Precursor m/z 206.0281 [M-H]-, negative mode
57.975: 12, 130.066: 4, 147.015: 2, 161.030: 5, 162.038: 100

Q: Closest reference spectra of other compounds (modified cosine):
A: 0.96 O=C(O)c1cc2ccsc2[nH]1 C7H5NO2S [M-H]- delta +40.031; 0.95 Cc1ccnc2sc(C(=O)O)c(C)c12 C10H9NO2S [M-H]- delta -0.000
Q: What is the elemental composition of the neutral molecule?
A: C10H9NO2S
Q: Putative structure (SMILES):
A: Cc1cc(C)c2cc(C(=O)O)sc2n1
Q: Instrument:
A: Orbitrap ID-X, MSn scans merged into one pseudo-MS2
Q: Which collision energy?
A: NCE 15/20/40/60 merged
